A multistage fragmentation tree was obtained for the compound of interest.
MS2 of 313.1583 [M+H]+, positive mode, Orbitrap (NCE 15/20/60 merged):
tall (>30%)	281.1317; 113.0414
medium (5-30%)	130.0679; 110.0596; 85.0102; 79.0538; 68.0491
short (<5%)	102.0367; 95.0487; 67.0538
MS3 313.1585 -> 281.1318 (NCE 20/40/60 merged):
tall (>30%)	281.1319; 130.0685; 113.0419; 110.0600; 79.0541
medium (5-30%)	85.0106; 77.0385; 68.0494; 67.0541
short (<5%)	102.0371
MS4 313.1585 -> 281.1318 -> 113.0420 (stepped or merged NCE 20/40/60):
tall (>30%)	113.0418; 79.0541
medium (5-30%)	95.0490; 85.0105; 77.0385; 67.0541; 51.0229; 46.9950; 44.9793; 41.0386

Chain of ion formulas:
C15H25N2O3S+ -(CH4O)-> C14H21N2O2S+ -(C8H12N2O2)-> C6H9S+
1. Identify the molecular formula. C15H24N2O3S
2. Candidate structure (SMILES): COC1(CNC(=O)CCc2c(C)noc2C)CCSCC1
3. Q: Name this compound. 3-(3,5-Dimethyl-1,2-oxazol-4-yl)-N-[(4-methoxythian-4-yl)methyl]propanamide
